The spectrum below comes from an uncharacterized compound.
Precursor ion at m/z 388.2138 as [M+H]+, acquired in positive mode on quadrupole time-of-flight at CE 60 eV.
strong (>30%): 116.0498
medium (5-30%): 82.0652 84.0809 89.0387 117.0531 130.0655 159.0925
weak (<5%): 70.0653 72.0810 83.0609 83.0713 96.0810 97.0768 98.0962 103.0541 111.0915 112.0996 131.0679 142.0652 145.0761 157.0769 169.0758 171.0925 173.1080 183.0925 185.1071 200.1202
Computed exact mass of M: 387.2059. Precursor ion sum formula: C23H26N5O+. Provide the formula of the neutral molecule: C23H25N5O. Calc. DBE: 14. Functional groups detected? tertiary amine; nitrile; benzene ring. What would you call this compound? 4-[(4-{[3-(3-methylphenyl)-1,2,4-oxadiazol-5-yl]methyl}-1,4-diazepan-1-yl)methyl]benzonitrile. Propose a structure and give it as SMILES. c1c(C)cccc1-c1noc(CN2CCCN(Cc3ccc(C#N)cc3)CC2)n1.
